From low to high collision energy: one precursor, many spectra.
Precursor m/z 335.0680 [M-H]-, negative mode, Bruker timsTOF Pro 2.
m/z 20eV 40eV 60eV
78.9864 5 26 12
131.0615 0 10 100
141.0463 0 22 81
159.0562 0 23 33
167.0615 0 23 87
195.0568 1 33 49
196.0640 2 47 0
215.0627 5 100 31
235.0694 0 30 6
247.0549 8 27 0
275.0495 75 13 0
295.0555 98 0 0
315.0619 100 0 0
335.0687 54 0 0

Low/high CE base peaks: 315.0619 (C13H13F2N2O3S-) / 131.0615 (C8H7N2-).
1. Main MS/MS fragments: 315.0619 C13H13F2N2O3S-; 295.0555 C13H12FN2O3S-; 275.0495 C13H11N2O3S-; 247.0549 C12H11N2O2S-; 215.0627 C12H8FN2O-; 167.0615 C11H7N2-; 159.0562 C9H7N2O-; 141.0463 C9H5N2-
2. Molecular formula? C13H15F3N2O3S
3. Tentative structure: CS(=O)(=O)N1CCc2c(NC(=O)CCC(F)(F)F)cccc21
